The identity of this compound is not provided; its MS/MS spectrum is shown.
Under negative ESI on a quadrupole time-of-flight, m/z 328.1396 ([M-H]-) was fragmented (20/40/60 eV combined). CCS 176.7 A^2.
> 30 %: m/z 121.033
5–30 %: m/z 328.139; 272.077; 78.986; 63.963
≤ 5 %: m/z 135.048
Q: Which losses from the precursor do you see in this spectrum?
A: C4H8 (butene) to 272.077
Q: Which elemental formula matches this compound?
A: C16H24FNO3S
Q: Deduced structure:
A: CC(C)(C(=O)NCCS(=O)(=O)C(C)(C)C)c1ccc(F)cc1
Q: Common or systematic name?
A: 2-(4-fluorophenyl)-2-methyl-N-[2-(2-methylpropane-2-sulfonyl)ethyl]propanamide
